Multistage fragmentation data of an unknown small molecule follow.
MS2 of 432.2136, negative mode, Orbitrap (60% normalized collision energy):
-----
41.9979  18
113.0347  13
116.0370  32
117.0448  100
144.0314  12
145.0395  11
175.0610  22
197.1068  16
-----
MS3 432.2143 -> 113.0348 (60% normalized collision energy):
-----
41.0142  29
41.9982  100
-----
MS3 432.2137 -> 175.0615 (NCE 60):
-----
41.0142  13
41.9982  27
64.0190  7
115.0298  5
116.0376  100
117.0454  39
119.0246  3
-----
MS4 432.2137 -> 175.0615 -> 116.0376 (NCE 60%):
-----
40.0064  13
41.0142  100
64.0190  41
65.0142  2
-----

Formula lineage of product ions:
C23H26N7O2- -(C19H21N5)-> C4H5N2O2-
C23H26N7O2- -(C15H19N3O)-> C8H7N4O- -(CH3N2O)-> C7H4N2-
1. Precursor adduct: [M-H]-
2. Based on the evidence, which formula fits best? C23H27N7O2
3. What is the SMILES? CCC(=O)NNC(=O)c1ccc(-n2nnnc2C2(Nc3ccccc3)CCCCC2)cc1
